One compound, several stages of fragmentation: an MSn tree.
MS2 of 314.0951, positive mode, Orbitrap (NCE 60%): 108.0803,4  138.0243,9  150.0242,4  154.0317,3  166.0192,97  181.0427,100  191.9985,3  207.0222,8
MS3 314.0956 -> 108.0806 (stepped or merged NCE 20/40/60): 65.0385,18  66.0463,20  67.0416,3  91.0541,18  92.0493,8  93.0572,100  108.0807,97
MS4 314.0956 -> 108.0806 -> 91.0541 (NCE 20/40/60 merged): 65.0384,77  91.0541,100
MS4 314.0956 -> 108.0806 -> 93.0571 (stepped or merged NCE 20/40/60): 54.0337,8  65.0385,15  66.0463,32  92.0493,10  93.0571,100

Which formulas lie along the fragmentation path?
C16H16N3O2S+ -(C9H6N2O2S)-> C7H10N+ -(H3N)-> C7H7+
C16H16N3O2S+ -(C9H6N2O2S)-> C7H10N+ -(CH3)-> C6H7N+
{"adduct": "[M+H]+", "formula": "C16H15N3O2S", "smiles": "COc1ccc2nc(NC(=O)Nc3cccc(C)c3)sc2c1"}
